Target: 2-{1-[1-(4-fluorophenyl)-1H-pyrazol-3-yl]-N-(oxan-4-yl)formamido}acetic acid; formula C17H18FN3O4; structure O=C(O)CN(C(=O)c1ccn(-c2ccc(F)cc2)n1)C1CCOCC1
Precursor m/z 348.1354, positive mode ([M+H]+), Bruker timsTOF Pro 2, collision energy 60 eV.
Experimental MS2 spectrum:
189.0463 999 C10H6FN2O+
161.0510 155 C9H6FN2+
160.0437 314 C9H5FN2+
141.0455 142
134.0406 833
114.0343 35
107.0297 142
95.0295 68 C6H4F+
